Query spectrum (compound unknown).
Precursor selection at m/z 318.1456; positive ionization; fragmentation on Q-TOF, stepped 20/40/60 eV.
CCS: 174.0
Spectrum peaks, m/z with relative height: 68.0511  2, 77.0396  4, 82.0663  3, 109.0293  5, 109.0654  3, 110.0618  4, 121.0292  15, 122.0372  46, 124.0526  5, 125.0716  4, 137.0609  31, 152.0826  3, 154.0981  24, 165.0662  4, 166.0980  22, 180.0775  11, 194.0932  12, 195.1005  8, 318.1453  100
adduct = [M+H]+
formula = C16H19N3O4
smiles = COc1ccccc1OCC(=O)N1CCC(c2nc(C)no2)C1
name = 2-(2-methoxyphenoxy)-1-[3-(3-methyl-1,2,4-oxadiazol-5-yl)pyrrolidin-1-yl]ethan-1-one
